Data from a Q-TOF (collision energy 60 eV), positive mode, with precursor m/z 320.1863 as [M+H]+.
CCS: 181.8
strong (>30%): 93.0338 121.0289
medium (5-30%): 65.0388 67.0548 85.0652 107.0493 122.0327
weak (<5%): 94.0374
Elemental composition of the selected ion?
C18H26NO4+
Peak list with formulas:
121.0289 C7H5O2+, 107.0493 C7H7O+, 93.0338 C6H5O+
Anyone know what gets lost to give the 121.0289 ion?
C11H21NO2
Anyone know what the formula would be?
C18H25NO4
Unsaturation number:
7
Functional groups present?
amide, benzene ring, morpholine
Structural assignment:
CC1(C)CN(C(=O)c2ccc(OCC3CCCO3)cc2)CCO1
